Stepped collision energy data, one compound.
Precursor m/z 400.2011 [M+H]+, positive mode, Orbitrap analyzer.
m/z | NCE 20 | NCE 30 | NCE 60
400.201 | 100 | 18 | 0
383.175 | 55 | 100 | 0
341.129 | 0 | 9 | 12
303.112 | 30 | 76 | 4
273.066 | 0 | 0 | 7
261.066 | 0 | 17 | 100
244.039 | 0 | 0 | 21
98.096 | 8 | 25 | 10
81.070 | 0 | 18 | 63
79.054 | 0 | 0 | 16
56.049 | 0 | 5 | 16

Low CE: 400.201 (C20H27ClN7+) most intense. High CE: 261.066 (C11H10ClN6+) most intense.
What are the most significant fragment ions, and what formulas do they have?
383.175 C20H24ClN6+; 341.129 C17H18ClN6+; 303.112 C14H16ClN6+; 261.066 C11H10ClN6+; 244.039 C11H7ClN5+; 98.096 C6H12N+; 81.070 C6H9+; 79.054 C6H7+
Identify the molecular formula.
C20H26ClN7
Connectivity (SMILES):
CC(C)n1cnc2c(Nc3cccc(Cl)c3)nc(NC3CCCCC3N)nc21
